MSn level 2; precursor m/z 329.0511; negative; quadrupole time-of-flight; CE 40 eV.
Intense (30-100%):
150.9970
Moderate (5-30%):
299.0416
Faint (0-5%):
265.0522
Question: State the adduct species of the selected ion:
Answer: [M-H]-
Question: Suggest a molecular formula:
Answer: C15H11FN4O2S
Question: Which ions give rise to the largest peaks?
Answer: 299.0416 C14H8FN4OS-, 150.9970 C6H3N2OS-
Question: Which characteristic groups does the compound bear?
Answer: amide, benzene ring, thiazole, aryl fluoride
Question: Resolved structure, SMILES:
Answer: O=C(Nc1nc2c(s1)COCC2)c1cc(F)cc2nccnc12
